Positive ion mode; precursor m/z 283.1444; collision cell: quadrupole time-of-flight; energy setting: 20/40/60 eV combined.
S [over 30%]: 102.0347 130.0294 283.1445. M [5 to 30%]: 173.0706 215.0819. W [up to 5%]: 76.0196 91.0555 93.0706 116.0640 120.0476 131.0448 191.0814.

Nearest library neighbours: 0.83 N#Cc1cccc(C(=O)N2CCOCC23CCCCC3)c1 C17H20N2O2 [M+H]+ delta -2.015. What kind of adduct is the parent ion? [M+H-CH3OH]+. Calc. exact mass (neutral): 314.1630. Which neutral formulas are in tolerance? C18H22N2O3 (+0.9 ppm), C9H27N6O2PS (-6.5 ppm), C16H19FN6 (-7.0 ppm); 36 CHNOPSFCl formulas within 10 ppm. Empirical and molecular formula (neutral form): C18H22N2O3. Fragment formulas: 215.0819 C12H11N2O2+; 130.0294 C8H4NO+; 102.0347 C7H4N+. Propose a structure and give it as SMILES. COC1CCCC1C1COCCN1C(=O)c1ccc(C#N)cc1. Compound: 4-[3-(2-methoxycyclopentyl)morpholine-4-carbonyl]benzonitrile.
